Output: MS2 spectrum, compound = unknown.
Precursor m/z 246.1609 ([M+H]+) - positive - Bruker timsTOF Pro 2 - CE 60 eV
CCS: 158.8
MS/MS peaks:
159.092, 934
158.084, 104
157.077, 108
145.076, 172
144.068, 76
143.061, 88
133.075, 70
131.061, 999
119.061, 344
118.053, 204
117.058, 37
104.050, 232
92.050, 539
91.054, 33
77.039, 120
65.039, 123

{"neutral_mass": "245.1528", "diagnostic_ions": "77.039 = phenyl", "formula": "C14H19N3O", "groups": "amide, benzene ring, imidazole", "smiles": "C(CC)C(=O)NCCCc1nc2ccccc2[nH]1"}
